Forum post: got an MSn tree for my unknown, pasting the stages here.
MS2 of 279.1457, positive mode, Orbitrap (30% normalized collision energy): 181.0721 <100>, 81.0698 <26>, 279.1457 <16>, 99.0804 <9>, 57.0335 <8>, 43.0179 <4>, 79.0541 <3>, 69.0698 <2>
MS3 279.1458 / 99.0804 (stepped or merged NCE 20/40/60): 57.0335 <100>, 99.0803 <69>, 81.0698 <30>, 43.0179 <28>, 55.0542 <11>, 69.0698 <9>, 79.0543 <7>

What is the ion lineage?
C13H19N4O3+, minus C7H8N4O2 gives C6H11O+
Adduct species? [M+H]+. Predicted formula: C13H18N4O3. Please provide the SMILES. Cn1c(=O)c2c(ncn2CC2CCCOC2)n(C)c1=O. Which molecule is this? 1,3-Dimethyl-7-(oxan-3-ylmethyl)purine-2,6-dione.
